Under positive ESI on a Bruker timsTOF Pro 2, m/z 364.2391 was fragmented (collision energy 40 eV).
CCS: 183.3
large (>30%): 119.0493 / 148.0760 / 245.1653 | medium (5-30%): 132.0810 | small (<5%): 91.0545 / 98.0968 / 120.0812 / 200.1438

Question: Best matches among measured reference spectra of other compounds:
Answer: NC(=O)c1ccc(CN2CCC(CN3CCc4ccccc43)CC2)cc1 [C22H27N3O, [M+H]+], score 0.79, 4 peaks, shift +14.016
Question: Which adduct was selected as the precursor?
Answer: [M+H]+
Question: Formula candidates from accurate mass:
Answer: C20H30FN3O2 (-1.1 ppm), C23H29N3O (+2.1 ppm), C22H34ClNO (-2.9 ppm); 19 CHNOPSFCl formulas within 10 ppm
Question: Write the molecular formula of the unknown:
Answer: C23H29N3O
Question: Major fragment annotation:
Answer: 245.1653 C15H21N2O+; 148.0760 C9H10NO+; 132.0810 C9H10N+; 119.0493 C8H7O+; 91.0545 C7H7+
Question: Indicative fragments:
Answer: 91.0545 = benzyl/tropylium
Question: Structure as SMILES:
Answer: CNC(=O)c1cccc(CN2CCC(CN3CCc4ccccc43)CC2)c1
